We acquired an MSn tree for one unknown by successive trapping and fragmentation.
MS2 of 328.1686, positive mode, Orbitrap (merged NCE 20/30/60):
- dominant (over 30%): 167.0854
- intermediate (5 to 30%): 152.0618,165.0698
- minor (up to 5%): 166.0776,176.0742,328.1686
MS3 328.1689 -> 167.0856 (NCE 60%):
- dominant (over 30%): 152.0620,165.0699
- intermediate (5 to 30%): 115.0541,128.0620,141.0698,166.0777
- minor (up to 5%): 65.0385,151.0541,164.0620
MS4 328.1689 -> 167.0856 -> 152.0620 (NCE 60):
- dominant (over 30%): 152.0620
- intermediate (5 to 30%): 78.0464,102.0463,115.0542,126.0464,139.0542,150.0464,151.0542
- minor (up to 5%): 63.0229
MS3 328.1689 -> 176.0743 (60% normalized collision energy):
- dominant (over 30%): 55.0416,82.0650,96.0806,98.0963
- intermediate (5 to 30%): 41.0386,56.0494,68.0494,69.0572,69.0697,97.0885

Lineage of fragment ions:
C23H22NO+ -(C10H11NO)-> C13H11+ -(CH3)-> C12H8+
{"adduct": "[M+H]+", "formula": "C23H21NO", "name": "N-benzhydryl-2-phenylcyclopropane-1-carboxamide", "smiles": "O=C(NC(c1ccccc1)c1ccccc1)C1CC1c1ccccc1"}
